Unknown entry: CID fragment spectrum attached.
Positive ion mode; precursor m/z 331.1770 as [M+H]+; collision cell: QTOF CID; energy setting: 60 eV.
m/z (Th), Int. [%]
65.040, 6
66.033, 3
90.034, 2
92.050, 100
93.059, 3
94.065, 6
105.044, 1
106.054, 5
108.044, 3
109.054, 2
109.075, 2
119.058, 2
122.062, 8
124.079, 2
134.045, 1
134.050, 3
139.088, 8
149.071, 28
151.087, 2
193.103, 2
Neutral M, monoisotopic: 330.1692
Assign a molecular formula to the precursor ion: C17H23N4O3+
Dominant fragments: 149.071 C8H9N2O+; 139.088 C7H11N2O+; 122.062 C7H8NO+; 106.054 C6H6N2+; 94.065 C6H8N+; 92.050 C6H6N+
Determine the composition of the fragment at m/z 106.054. C6H6N2+
The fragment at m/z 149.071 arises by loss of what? C9H14N2O2
Assigned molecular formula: C17H22N4O3
In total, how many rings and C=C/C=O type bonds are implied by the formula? 9
Substructures: amide; methoxy; pyridine; morpholine; pyrazole
Elucidated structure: COc1cc(C)cnc1C(=O)N1CCOCC1c1c(C)n[nH]c1C
